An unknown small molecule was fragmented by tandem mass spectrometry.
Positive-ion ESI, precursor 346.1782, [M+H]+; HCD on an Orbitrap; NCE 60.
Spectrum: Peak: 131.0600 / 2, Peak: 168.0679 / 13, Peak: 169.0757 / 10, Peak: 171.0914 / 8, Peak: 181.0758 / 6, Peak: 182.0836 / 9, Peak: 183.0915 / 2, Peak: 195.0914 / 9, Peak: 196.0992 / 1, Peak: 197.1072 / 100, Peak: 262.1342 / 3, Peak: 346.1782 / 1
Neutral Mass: 345.1702
Fragments: 197.1072 C13H13N2+, 195.0914 C13H11N2+, 182.0836 C12H10N2+, 169.0757 C11H9N2+, 168.0679 C11H8N2+
Formula: C19H19N7
Name: 2-(1-{5-methyl-[1,2,4]triazolo[1,5-a]pyrimidin-7-yl}piperidin-4-yl)-1,8-naphthyridine
Smiles: n1c(C2CCN(c3cc(C)nc4ncnn34)CC2)ccc2cccnc12
